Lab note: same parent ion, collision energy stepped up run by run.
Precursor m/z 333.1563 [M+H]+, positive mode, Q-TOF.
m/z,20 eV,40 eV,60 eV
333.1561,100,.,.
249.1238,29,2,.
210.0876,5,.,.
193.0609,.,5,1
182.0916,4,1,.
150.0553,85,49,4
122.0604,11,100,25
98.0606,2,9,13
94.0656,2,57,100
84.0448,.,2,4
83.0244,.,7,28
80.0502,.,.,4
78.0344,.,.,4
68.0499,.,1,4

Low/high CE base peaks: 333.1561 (C16H21N4O4+) / 94.0656 (C6H8N+).
MS2 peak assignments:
249.1238 C13H17N2O3+, 150.0553 C8H8NO2+, 122.0604 C7H8NO+, 98.0606 C5H8NO+, 94.0656 C6H8N+, 83.0244 C3H3N2O+
Candidate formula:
C16H20N4O4
2D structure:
Cc1noc(C2C(C)OCCN2C(=O)c2oc(C3CC3)nc2C)n1
